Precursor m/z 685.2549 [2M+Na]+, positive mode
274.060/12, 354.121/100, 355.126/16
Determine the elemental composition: C20H17N3O2. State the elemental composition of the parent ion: C40H34N6NaO4+. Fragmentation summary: 354.121 C20H17N3NaO2+; 274.060 C14H9N3NaO2+. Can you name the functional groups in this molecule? imide; nitrile; pyridine. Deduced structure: N#Cc1c(CN2C(=O)C3C4C=CC(CC4)C3C2=O)cn2ccccc12. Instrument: Bruker timsTOF Pro 2. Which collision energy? 60 eV. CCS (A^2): 263.9.
